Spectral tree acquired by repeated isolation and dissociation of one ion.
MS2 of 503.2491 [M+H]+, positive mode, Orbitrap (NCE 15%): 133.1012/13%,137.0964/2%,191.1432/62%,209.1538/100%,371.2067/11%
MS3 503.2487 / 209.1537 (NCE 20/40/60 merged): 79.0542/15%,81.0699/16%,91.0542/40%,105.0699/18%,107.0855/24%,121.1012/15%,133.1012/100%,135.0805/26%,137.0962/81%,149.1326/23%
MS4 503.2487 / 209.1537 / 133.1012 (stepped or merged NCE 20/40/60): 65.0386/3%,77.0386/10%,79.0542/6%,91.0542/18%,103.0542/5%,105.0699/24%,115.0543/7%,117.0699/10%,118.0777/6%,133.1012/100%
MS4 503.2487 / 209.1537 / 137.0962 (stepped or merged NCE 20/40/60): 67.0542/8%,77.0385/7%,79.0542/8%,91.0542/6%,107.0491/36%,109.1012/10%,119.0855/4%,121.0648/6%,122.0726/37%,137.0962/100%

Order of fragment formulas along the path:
C24H39O11+, minus C11H18O9 gives C13H21O2+, minus C3H8O2 gives C10H13+
C24H39O11+, minus C11H18O9 gives C13H21O2+, minus C4H8O gives C9H13O+
Give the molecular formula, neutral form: C24H38O11. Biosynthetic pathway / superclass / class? Terpenoids; Apocarotenoids; Megastigmanes. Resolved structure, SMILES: CC1=CC(=O)CC(C)(C)C1C=CC(C)OC1OC(COC2OCC(O)C(O)C2O)C(O)C(O)C1O. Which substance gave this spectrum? Eriojaposide A. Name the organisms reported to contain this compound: Eriobotrya japonica.
